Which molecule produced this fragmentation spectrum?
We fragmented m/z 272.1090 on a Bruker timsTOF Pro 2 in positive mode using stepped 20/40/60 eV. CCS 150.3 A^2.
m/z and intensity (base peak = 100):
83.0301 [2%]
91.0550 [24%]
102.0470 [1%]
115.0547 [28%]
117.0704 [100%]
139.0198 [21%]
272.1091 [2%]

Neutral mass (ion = [M+H-H2O]+): 272.1090 + 17.0033 = 289.1123 Da.
Accurate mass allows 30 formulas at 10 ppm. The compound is C16H16FNO3 (+3.0 ppm, 9 rings plus double bonds).
Main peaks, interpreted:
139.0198 C7H4FO2+, loss of C9H11N
117.0704 C9H9+, loss of C7H6FNO2
115.0547 C9H7+, loss of C7H8FNO2
Rough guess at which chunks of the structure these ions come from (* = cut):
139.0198 *C(=O)c1c(O)cccc1F
117.0704 *CCc1ccc(C*)cc1
115.0547 *CCc1ccc(C*)cc1
The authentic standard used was 2-fluoro-6-hydroxy-N-{2-[4-(hydroxymethyl)phenyl]ethyl}benzamide, C16H16FNO3, SMILES O=C(NCCc1ccc(CO)cc1)c1c(O)cccc1F.
